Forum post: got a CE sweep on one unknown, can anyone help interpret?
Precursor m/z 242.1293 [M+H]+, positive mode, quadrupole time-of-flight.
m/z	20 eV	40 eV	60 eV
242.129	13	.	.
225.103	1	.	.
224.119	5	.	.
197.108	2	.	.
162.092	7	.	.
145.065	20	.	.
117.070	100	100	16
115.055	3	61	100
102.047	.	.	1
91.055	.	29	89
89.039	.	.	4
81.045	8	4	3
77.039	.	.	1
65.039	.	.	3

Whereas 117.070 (C9H9+) is the most intense fragment under gentle conditions, 115.055 (C9H7+) prevails under harsh ones.
FORMULA: C14H15N3O
NAME: 1-phenyl-N-[(1H-pyrazol-3-yl)methyl]cyclopropane-1-carboxamide
SMILES: O=C(NCc1cc[nH]n1)C1(c2ccccc2)CC1
